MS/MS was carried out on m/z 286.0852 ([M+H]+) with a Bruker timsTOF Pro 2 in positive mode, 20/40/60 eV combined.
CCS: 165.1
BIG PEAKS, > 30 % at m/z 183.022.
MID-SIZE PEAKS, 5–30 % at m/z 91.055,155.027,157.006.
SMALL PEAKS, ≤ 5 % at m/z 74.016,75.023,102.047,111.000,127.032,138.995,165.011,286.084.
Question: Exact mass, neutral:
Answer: 285.0768
Question: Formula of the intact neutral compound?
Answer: C13H16ClNO4
Question: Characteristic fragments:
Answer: 91.055 = benzyl/tropylium
Question: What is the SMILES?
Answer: CN(CCC(=O)O)Cc1cc(Cl)c2c(c1)OCCO2
